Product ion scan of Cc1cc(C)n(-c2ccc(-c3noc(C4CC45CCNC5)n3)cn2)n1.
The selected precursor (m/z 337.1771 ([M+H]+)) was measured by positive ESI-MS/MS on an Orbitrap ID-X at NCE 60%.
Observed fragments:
| m/z | rel. int. | ion |
|---|---|---|
| 70.065 | 999 | C4H8N+ |
| 214.109 | 868 | C11H12N5+ |
| 55.018 | 799 |  |
| 199.098 | 468 | C11H11N4+ |
| 68.049 | 378 | C4H6N+ |
| 171.079 | 348 |  |
| 215.093 | 267 | C11H11N4O+ |
| 173.082 | 253 |  |
